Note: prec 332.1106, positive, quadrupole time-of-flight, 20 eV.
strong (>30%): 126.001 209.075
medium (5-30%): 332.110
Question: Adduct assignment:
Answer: [M+H]+
Question: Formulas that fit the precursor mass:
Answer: C13H13N7O4 (+1.3 ppm), C13H21N3O3S2 (+2.7 ppm), C14H14FN7S (+5.4 ppm), C15H22ClNO3S (+7.3 ppm), C13H14ClN9 (-8.3 ppm); 62 CHNOPSFCl formulas within 10 ppm
Question: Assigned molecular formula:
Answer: C13H21N3O3S2
Question: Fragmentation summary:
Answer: 209.075 C10H13N2OS+; 126.001 C5H4NOS+
Question: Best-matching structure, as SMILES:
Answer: CCS(=O)(=O)N(C)C1CCN(C(=O)c2csnc2C)CC1
Question: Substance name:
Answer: N-methyl-N-[1-(3-methyl-1,2-thiazole-4-carbonyl)piperidin-4-yl]ethane-1-sulfonamide
